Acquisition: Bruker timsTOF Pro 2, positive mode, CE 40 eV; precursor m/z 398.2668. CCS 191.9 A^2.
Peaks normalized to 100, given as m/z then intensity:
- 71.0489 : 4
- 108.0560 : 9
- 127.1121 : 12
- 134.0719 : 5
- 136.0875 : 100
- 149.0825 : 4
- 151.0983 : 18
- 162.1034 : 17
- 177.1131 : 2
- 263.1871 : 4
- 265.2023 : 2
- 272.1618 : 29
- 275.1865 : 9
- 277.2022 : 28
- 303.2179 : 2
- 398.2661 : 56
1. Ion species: [M+H]+
2. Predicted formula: C21H31N7O
3. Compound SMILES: CC(C)C1OCCCC1Nc1cc(N2CCCN(c3cccnn3)CC2)ncn1
